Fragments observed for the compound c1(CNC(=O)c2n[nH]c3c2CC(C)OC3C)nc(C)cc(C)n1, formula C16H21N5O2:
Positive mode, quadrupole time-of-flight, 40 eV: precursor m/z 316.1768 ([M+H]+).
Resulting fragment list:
mz = [80.050, 81.045, 109.077, 121.077, 135.056, 138.103, 139.087, 179.082, 197.092, 254.141, 280.157, 298.167]
h = [3, 8, 7, 24, 87, 34, 2, 100, 2, 12, 3, 19]
